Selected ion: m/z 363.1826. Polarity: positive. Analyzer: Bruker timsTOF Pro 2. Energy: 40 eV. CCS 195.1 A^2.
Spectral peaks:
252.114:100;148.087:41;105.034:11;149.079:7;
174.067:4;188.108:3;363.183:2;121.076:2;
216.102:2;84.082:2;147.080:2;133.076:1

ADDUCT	[M+H]+
FORMULA	C21H22N4O2
SMILES	Cc1cn2cc(NC(=O)C3CCCCN3C(=O)c3ccccc3)ccc2n1
